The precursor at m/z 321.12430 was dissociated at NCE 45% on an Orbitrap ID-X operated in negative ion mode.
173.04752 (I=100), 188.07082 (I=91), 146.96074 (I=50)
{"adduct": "[M-H]-", "candidate_formulas": "C17H20F2N2S (+0.2 ppm), C19H18N2O3 (-0.5 ppm), C14H19ClN6O (+2.1 ppm), C13H23ClF4O2 (-2.2 ppm), C14H21F3N2OS (-3.4 ppm); 25 CHNOPSFCl formulas within 5 ppm", "formula": "C19H18N2O3", "fragments": "188.07082 C11H10NO2-; 173.04752 C10H7NO2-"}
